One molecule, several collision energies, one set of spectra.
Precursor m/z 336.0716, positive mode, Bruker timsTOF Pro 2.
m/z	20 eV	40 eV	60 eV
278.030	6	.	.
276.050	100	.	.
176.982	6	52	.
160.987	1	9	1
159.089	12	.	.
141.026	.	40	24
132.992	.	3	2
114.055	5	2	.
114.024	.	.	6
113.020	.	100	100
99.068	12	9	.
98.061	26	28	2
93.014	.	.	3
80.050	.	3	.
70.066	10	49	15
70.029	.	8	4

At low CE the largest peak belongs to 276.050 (C11H12F2NO3S+); by high CE, 113.020 (C6H3F2+) is largest.
Question: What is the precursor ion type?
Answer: [M+H]+
Question: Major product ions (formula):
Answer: 276.050 C11H12F2NO3S+, 159.089 C7H13NO3+, 113.020 C6H3F2+, 99.068 C5H9NO+, 98.061 C5H8NO+, 70.066 C4H8N+
Question: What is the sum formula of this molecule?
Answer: C13H15F2NO5S
Question: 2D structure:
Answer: COC(=O)C1CN(S(=O)(=O)c2ccc(F)c(F)c2)CC(C)O1
